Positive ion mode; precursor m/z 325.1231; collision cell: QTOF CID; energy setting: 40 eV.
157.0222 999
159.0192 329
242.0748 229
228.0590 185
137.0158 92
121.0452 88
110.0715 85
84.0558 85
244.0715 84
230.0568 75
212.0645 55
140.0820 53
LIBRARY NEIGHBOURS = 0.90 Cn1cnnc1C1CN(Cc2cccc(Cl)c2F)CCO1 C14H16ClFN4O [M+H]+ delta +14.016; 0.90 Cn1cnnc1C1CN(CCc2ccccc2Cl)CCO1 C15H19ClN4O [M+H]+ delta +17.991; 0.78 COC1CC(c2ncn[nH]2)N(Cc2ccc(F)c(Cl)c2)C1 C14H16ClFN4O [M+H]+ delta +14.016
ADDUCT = [M+H]+
FORMULA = C15H18ClFN4O
RDBE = 8
SMILES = Cn1cnnc1C1CN(CCc2c(F)cccc2Cl)CCO1
